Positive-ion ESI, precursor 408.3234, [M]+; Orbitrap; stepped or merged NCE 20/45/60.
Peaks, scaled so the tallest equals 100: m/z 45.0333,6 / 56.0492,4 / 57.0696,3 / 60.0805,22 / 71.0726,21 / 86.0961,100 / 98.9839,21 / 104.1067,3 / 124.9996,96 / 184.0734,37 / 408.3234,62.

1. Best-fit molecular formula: C21H47NO4P+
2. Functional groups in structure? quaternary ammonium; phosphate; long alkyl chain
3. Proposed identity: Miltefosine
4. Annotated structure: CCCCCCCCCCCCCCCCOP(=O)(O)OCC[N+](C)(C)C
5. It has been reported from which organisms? Xenorhabdus nematophila, Carica papaya
